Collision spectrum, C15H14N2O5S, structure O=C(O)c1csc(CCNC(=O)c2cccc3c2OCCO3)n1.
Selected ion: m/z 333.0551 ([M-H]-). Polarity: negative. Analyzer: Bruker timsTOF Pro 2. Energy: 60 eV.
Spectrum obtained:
Big peaks:
109.029; 135.045; 152.035; 243.023
Mid-size peaks:
146.025; 134.025; 216.000; 174.020
CCS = 175.4
